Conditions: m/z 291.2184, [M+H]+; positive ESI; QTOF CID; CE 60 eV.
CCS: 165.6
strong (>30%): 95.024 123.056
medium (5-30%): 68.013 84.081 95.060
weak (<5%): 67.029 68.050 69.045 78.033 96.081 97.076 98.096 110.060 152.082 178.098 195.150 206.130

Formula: C16H26N4O
Fragments: 123.056 C6H7N2O+, 95.060 C5H7N2+, 95.024 C4H3N2O+, 84.081 C5H10N+, 68.013 C3H2NO+
Smiles: CCn1ccnc1C(=O)N1CCCC(N2CCCCC2)C1
